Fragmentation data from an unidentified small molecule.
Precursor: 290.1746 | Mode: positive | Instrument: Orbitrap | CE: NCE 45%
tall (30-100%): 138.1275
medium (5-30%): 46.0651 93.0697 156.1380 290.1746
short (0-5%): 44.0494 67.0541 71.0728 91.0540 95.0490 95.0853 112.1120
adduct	[M]+
formula	C17H24NO3+
groups	ester, alcohol, quaternary ammonium, benzene ring, piperidine, pyrrolidine
smiles	C[N+]1(C)C2CCC1CC(OC(=O)C(O)c1ccccc1)C2
name	Methylhomatropine
